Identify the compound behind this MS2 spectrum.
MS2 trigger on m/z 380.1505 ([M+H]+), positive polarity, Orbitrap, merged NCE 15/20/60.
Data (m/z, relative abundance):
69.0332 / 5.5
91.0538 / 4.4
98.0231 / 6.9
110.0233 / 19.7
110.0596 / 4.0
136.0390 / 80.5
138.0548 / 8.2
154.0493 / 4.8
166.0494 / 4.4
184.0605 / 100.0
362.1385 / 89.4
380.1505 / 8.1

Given [M+H]+, one obtains M = 380.1505 - 1.0073 = 379.1432 Da.
Tolerance 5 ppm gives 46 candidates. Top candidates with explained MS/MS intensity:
C19H22FNO6 +0.3 ppm, 100%
C17H24F3NO3S +0.9 ppm, 100%
C15H21N7O3S +1.5 ppm, 100%
C16H23F2NO7 -2.7 ppm, 100%
C22H21NO5 +3.3 ppm, 100%
Coverage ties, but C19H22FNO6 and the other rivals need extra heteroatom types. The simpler C22H21NO5 is right (+3.3 ppm; RDBE 13).
Explaining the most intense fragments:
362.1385 C22H20NO4+, loss of water (H2O)
184.0605 C8H10NO4+, loss of C14H12O
154.0493 C7H8NO3+, loss of C15H14O2
138.0548 C7H8NO2+, loss of C15H14O3
136.0390 C7H6NO2+, loss of C15H16O3
110.0233 C5H4NO2+, loss of C17H18O3
98.0231 C4H4NO2+, loss of C18H18O3
91.0538 C7H7+, loss of C15H15NO5; benzyl/tropylium
69.0332 C4H5O+, loss of C18H17NO4
Match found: C22H21NO5 / O=C1C2C3c4ccccc4C(c4ccccc43)C2C(=O)N1C(CO)(CO)CO
